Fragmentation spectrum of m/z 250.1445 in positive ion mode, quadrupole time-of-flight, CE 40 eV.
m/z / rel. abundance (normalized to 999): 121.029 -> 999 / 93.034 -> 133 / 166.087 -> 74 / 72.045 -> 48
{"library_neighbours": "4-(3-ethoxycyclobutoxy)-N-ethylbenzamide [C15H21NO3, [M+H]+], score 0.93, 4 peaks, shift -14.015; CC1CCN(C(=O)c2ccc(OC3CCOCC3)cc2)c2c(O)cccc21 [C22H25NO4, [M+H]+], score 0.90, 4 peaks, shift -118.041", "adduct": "[M+H]+", "formula": "C14H19NO3", "fragments": "166.087 C9H12NO2+; 121.029 C7H5O2+; 93.034 C6H5O+", "groups": "amide, benzene ring", "smiles": "CN(C)C(=O)c1ccc(OC2CCOCC2)cc1"}
